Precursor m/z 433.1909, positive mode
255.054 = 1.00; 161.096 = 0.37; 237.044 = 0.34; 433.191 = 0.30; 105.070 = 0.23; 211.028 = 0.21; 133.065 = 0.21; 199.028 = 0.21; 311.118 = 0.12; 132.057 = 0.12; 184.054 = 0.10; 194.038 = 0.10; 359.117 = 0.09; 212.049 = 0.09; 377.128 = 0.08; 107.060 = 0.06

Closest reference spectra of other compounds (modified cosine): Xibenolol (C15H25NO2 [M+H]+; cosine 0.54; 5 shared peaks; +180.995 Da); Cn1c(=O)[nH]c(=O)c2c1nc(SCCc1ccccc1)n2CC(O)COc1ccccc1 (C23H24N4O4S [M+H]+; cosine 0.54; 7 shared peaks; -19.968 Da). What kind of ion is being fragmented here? [M+H]+. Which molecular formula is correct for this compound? C21H28N4O4S. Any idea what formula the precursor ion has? C21H29N4O4S+. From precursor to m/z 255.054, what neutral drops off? C12H18O. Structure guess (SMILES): CCc1ccc(OCC(O)Cn2c(SC(C)CC)nc3c2c(=O)[nH]c(=O)n3C)cc1. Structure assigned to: 8-butan-2-ylsulfanyl-7-[3-(4-ethylphenoxy)-2-hydroxypropyl]-3-methylpurine-2,6-dione. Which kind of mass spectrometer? Orbitrap ID-X. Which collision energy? merged NCE 20/30/60.
